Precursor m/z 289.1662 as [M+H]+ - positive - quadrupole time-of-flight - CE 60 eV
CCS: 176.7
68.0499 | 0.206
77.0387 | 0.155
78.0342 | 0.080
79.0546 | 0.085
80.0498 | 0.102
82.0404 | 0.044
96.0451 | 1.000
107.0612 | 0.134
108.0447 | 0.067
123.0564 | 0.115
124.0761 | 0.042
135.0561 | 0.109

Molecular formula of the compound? C15H20N4O2. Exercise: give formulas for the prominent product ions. 123.0564 C6H7N2O+, 107.0612 C6H7N2+, 96.0451 C5H6NO+. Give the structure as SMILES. CC(C)Cc1noc(Cn2cnc(C3CCC3)cc2=O)n1. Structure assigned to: 6-cyclobutyl-3-{[3-(2-methylpropyl)-1,2,4-oxadiazol-5-yl]methyl}-3,4-dihydropyrimidin-4-one.
